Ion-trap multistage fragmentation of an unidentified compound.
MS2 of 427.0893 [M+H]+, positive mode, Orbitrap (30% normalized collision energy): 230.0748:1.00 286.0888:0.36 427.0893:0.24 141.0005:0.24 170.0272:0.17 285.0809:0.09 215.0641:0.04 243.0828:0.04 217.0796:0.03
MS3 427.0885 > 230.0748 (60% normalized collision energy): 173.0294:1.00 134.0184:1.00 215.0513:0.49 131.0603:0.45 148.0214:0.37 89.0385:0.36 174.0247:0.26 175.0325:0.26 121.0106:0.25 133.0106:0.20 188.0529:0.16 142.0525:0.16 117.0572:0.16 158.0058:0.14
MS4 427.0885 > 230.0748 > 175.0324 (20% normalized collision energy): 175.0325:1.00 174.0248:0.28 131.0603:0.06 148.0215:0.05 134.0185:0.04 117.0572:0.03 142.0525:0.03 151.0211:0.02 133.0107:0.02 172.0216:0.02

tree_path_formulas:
C20H19N4O3S2+ -(C8H7NO3S)-> C12H12N3S+ -(C3H5N)-> C9H7N2S+
1. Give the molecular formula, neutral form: C20H18N4O3S2
2. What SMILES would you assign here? c1(CNS(=O)(=O)c2ccccc2)nc(-c2cccc(-c3csc(CC)n3)c2)no1
3. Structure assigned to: N-({3-[3-(2-ETHYL-1,3-THIAZOL-4-YL)PHENYL]-1,2,4-OXADIAZOL-5-YL}METHYL)BENZENESULFONAMIDE
